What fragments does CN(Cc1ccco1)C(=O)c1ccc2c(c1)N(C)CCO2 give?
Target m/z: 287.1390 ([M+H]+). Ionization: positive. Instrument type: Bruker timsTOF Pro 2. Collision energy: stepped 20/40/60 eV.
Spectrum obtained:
81.034   28.7 C5H5O+; 92.050   2.6 C6H6N+; 120.045   6.0 C7H6NO+; 133.053   3.2 C8H7NO+; 148.076   25.9 C9H10NO+; 162.092   4.8 C10H12NO+; 176.071   100.0 C10H10NO2+; 206.105   7.8 C11H14N2O2+; 219.113   3.4 C12H15N2O2+; 287.139   6.5 C16H19N2O3+
